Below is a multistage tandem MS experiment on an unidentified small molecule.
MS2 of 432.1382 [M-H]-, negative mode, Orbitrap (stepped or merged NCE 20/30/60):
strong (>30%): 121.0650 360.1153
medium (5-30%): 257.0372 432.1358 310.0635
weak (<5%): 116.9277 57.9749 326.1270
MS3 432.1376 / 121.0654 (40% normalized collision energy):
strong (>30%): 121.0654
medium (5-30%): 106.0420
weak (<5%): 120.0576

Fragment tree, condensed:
C24H22N3O3S-, minus C16H13N3O2S gives C8H9O-
formula	C24H23N3O3S
smiles	Cc1ccc(C)c(OC(C)C(=O)Nc2ccc(-c3csc4nc(C)cc(=O)n34)cc2)c1
